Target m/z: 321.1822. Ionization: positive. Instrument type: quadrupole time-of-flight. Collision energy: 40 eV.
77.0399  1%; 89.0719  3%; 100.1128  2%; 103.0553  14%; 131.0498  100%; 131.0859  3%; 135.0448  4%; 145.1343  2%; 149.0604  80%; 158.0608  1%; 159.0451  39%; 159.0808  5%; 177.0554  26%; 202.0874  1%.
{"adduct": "[M+H]+", "formula": "C17H24N2O4", "name": "2-(2-{[1-(tert-butylcarbamoyl)ethyl]carbamoyl}ethyl)benzoic acid", "smiles": "C(C)(C)(C)NC(=O)C(C)NC(=O)CCc1ccccc1C(=O)O"}
